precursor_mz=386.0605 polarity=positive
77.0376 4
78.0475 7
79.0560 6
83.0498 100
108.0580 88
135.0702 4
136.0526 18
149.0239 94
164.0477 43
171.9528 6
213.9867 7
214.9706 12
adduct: [M+H]+
formula: C16H20BrNO5
smiles: COc1ccc(C(NC(=O)CC2CCOCC2)C(=O)O)cc1Br
name: 2-(3-bromo-4-methoxyphenyl)-2-[2-(oxan-4-yl)acetamido]acetic acid
instrument: Bruker timsTOF Pro 2
collision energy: 60 eV
ccs: 184.0
